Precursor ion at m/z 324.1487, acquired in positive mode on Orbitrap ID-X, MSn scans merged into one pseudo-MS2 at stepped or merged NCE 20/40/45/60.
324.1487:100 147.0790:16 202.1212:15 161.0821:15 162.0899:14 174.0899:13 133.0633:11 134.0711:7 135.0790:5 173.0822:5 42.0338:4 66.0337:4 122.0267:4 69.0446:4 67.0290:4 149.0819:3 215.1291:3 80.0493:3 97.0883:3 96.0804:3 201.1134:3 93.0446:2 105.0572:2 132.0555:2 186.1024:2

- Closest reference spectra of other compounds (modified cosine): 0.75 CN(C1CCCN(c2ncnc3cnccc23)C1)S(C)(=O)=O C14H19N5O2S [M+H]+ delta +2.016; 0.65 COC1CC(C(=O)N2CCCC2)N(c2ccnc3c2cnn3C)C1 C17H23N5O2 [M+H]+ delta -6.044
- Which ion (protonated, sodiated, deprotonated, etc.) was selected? [M+H]+
- what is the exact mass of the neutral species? 323.1416
- Which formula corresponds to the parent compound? C14H21N5O2S
- Note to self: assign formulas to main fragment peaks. 202.1212 C11H14N4+, 162.0899 C8H10N4+, 161.0821 C8H9N4+
- Structural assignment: O=S(C)(=O)N(C)C1CCCN(c2cc(C)nc3ccnn23)C1
- State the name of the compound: N-methyl-N-(1-{5-methylpyrazolo[1,5-a]pyrimidin-7-yl}piperidin-3-yl)methanesulfonamide
